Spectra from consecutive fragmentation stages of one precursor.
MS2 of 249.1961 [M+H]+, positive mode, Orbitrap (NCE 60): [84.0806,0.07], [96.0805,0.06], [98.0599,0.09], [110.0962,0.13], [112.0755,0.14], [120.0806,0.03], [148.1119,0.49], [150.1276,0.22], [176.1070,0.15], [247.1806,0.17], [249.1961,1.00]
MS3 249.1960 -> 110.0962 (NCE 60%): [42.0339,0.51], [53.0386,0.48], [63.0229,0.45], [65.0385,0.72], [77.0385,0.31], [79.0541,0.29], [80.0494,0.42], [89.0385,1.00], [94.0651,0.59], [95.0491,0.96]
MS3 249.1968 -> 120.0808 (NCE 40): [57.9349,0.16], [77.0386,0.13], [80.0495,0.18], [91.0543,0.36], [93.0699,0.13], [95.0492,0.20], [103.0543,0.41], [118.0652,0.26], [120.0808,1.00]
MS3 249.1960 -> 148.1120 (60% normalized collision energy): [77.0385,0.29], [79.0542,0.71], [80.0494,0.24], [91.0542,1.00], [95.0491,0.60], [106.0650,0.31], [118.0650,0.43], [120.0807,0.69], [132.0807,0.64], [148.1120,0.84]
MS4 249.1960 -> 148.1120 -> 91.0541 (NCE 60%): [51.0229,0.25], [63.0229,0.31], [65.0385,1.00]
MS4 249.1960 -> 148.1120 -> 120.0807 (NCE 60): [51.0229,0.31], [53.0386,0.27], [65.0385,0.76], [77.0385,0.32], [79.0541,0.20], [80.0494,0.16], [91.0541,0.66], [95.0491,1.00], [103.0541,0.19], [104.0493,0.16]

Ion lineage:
C15H25N2O+ -(C8H13NO)-> C7H12N+
C15H25N2O+ -(C7H15NO)-> C8H10N+
C15H25N2O+ -(C5H11NO)-> C10H14N+ -(C3H7N)-> C7H7+
C15H25N2O+ -(C5H11NO)-> C10H14N+ -(C2H4)-> C8H10N+
Chemical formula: C15H24N2O
Classification: Matrine alkaloids
Which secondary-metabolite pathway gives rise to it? Alkaloids; Lysine alkaloids; Quinolizidine alkaloids
Tentative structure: O=C1CCCC2C3CCCN4CCCC(CN12)C34
What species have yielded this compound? Sophora flavescens, Sophora alopecuroides, Sophora tonkinensis, Sophora pachycarpa, among others
